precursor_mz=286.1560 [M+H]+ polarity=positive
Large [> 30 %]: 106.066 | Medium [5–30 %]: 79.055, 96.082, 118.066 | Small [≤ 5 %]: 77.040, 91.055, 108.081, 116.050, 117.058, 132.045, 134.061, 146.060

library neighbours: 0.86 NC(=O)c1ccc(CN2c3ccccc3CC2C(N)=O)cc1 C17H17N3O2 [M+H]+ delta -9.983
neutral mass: 285.1477
candidate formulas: C13H20FN3O3 (-0.5 ppm), C16H19N3O2 (+3.5 ppm), C11H25FNO4P (-6.3 ppm), C13H23N3O2S (-8.3 ppm); 20 CHNOPSFCl formulas within 10 ppm
formula: C16H19N3O2
precursor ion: C16H20N3O2+
fragments: 118.066 C8H8N+; 106.066 C7H8N+; 96.082 C6H10N+
diagnostic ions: 91.055 = benzyl/tropylium; 77.040 = phenyl
smiles: CCC(C#N)(CC)C(=O)N1CC(=O)Nc2ccccc2C1
instrument: Bruker timsTOF Pro 2
collision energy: 40 eV
